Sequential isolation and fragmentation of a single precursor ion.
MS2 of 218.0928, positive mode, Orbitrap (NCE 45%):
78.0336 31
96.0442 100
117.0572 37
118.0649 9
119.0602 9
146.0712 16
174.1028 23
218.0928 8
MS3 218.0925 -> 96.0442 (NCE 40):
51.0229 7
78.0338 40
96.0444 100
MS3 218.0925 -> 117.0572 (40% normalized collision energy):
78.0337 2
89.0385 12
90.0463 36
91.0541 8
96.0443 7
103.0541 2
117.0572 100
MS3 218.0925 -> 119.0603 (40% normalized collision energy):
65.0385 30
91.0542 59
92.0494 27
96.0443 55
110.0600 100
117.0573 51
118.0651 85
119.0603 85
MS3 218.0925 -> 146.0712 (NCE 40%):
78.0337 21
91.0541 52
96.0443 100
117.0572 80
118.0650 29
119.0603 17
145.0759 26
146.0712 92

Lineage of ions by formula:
C11H12N3O2+ -(C3H4O2)-> C8H8N3+
By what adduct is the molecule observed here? [M+H]+. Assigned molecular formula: C11H11N3O2. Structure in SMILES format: CCc1c(C(=O)O)cnn1-c1ccccn1.
